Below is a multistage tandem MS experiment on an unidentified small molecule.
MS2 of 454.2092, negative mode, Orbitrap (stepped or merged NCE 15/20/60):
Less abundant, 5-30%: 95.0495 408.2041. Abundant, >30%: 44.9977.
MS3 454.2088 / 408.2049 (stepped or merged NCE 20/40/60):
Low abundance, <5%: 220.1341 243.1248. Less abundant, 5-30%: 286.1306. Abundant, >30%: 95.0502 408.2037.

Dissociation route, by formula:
C23H28N5O5-, minus CH2O2 gives C22H26N5O3-
1. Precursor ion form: [M+HCOO]-
2. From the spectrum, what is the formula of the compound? C22H27N5O3
3. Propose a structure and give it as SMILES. Cc1noc(-c2ccc(N3CCCC(C(=O)NC(C)CCc4ccco4)C3)nc2)n1
